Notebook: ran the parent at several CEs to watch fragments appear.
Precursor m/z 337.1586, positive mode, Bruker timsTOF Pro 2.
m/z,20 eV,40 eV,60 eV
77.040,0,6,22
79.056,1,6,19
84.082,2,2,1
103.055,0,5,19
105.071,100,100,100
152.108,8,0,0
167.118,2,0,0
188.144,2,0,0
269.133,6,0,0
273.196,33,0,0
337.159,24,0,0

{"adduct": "[M+H]+", "fragments": "105.071 C8H9+, 103.055 C8H7+, 79.056 C6H7+, 77.040 C6H5+", "formula": "C17H24N2O3S", "smiles": "Cc1cccc(CS(=O)(=O)NC2CCN(C(=O)C3CC3)CC2)c1"}
